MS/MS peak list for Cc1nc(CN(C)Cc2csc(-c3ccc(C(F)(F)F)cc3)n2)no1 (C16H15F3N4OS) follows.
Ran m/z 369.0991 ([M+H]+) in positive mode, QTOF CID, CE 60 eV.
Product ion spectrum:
major (>30%): [70.996, 172.038, 242.025]
moderate (5-30%): [171.042, 215.015]
minor (<5%): [145.026, 189.000, 196.038, 198.052, 213.064, 230.024]
